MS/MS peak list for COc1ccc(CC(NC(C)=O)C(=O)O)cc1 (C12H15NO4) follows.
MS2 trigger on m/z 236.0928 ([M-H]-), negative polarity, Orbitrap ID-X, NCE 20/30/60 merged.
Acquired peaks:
41.9982:12;
58.0295:26;
70.0295:10;
106.0422:18;
177.0553:16;
192.1023:6;
194.0814:100;
236.0917:62
